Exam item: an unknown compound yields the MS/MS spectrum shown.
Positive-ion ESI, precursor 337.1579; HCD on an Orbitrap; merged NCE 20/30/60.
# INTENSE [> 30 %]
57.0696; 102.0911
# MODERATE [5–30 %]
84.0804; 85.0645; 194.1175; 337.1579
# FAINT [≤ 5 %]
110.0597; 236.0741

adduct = [M+H]+
formula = C17H24N2O3S
smiles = CC(C)(C)C(=O)NC(=S)Nc1ccc(OCC2CCCO2)cc1
name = 2,2-dimethyl-N-{[4-(tetrahydrofuran-2-ylmethoxy)phenyl]carbamothioyl}propanamide
